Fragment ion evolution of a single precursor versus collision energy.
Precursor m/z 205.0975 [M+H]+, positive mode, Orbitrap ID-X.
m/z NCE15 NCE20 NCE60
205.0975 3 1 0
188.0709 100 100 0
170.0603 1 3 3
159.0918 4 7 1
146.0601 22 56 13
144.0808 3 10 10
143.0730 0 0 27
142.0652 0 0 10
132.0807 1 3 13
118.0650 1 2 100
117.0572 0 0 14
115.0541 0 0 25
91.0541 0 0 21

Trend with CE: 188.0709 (C11H10NO2+) dominant early, 118.0650 (C8H8N+) dominant late.
Formula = C11H12N2O2
Smiles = C(N)(Cc1c[nH]c2ccccc12)C(=O)O
Name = tryptophan
